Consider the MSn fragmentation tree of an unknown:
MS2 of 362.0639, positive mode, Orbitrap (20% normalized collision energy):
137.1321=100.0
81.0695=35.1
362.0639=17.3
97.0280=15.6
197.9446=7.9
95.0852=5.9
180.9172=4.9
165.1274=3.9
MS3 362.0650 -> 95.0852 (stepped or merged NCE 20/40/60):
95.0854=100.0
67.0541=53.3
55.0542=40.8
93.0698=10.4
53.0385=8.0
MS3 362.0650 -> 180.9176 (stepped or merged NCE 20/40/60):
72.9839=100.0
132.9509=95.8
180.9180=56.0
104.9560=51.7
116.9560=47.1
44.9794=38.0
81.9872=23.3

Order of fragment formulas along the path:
C15H21ClNO3S2+ -(C8H10ClNO3S2)-> C7H11+
C15H21ClNO3S2+ -(C11H19NO)-> C4H2ClO2S2+
{"adduct": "[M+H]+", "formula": "C15H20ClNO3S2", "smiles": "O=C(NS(=O)(=O)c1sccc1Cl)C1CCC2CCCCC2C1"}
